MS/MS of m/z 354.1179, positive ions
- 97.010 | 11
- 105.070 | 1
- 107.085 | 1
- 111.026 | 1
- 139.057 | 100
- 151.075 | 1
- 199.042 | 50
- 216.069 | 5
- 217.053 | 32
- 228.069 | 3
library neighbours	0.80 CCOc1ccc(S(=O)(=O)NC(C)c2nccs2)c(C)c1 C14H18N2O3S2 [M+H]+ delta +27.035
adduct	[M+H]+
formula	C17H23NO3S2
precursor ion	C17H24NO3S2+
rdbe	7
groups	methoxy; sulfonamide; benzene ring; thiophene
smiles	COc1cc(C)c(C)cc1S(=O)(=O)NCC(C)(C)c1ccsc1
instrument	Orbitrap ID-X
collision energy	NCE 20%
